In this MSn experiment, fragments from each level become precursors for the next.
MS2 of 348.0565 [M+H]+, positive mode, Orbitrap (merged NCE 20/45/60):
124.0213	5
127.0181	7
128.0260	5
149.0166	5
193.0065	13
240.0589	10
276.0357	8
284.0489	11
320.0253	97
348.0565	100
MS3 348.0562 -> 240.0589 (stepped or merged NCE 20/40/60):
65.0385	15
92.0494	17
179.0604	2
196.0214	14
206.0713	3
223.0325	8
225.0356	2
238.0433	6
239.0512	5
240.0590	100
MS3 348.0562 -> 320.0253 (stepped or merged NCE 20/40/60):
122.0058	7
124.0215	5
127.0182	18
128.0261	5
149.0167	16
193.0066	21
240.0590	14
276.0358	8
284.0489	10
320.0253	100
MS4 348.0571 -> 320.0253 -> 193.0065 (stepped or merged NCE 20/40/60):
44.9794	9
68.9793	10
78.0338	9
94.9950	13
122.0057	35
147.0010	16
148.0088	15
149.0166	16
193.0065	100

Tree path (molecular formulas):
C16H15ClN3O2S+ -(C3H5ClO2)-> C13H10N3S+
C16H15ClN3O2S+ -(C2H4)-> C14H11ClN3O2S+ -(C6H6ClN)-> C8H5N2O2S+
- What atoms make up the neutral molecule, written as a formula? C16H14ClN3O2S
- Connectivity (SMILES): CCOC(=O)c1sc2ncnc(Nc3ccc(Cl)cc3)c2c1C
- Any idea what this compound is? ethyl 4-(4-chloroanilino)-5-methylthieno[2,3-d]pyrimidine-6-carboxylate
